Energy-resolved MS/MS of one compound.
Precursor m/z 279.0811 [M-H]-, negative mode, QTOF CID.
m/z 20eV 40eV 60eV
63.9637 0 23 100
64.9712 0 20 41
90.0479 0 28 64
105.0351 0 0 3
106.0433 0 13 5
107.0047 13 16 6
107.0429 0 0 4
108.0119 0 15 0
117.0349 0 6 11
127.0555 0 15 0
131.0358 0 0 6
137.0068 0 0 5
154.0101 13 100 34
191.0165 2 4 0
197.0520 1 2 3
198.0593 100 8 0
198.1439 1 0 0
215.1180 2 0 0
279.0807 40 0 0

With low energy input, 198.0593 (C9H12NO2S-) is the prominent product ion; with high energy input, 63.9637 (O2S-) is.
{"formula": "C13H16N2O3S", "smiles": "C#CCNC(=O)Cc1ccc(S(=O)(=O)NCC)cc1"}
